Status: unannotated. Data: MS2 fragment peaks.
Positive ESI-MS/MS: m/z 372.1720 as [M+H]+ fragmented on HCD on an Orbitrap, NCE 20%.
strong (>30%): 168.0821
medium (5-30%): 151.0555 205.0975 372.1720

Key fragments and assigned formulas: 205.0975 C11H13N2O2+; 168.0821 C9H11FNO+; 151.0555 C9H8FO+
What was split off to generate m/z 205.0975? C9H10FNO
Which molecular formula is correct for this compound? C20H22FN3O3
rdbe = 11
Tentative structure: CC(=O)Nc1c(C)cc(NC(=O)NC2COc3ccc(F)cc3C2)cc1C
